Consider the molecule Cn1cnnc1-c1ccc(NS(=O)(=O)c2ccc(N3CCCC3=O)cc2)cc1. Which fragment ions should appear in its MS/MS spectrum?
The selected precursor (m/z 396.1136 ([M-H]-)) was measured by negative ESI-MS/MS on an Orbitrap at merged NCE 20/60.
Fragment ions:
44.014,3 (CH2NO-)
158.059,7
160.076,6 (C10H10NO-)
172.075,19
173.082,31 (C9H9N4-)
176.071,4
224.038,9 (C10H10NO3S-)
276.114,7
316.120,3
317.127,22
332.151,8
340.075,11
396.113,100 (C19H18N5O3S-)
